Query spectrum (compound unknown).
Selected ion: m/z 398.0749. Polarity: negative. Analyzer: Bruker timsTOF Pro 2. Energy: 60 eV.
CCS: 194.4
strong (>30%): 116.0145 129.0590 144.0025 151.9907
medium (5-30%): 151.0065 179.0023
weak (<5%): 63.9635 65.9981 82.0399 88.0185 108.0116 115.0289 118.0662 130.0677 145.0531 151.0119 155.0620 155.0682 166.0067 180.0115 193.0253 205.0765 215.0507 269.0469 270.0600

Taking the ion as [M-H]-, the neutral mass is 398.0749 + 1.0073 = 399.0822 Da.
Accurate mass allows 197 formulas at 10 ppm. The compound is C17H19ClFN3O3S (+0.5 ppm, 9 rings plus double bonds).
The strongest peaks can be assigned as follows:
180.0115 C8H6NO2S-, loss of C9H12ClFN2O
179.0023 C8H4ClN2O-, loss of C9H14FNO2S
166.0067 C8H5ClNO-, loss of C9H13FN2O2S
151.9907 C7H3ClNO-, loss of C10H15FN2O2S
151.0065 C7H4ClN2-, loss of C10H14FNO3S
144.0025 C6H4ClFN-, loss of C11H14N2O3S
118.0662 C8H8N-, loss of C9H10ClFN2O3S
116.0145 C7H2NO-, loss of C10H16ClFN2O2S
108.0116 C2H6NO2S-, loss of C15H12ClFN2O
Fragment-to-structure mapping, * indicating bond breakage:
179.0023 *NCC(=O)Nc1ccc(Cl)cc1*
166.0067 *CC(=O)Nc1ccc(Cl)cc1*
151.9907 *C(=O)Nc1ccc(Cl)cc1*
144.0025 *Nc1ccc(Cl)cc1F
Solution: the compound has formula C17H19ClFN3O3S and SMILES Cc1ccc(NCC(=O)Nc2ccc(Cl)cc2F)cc1S(=O)(=O)N(C)C.
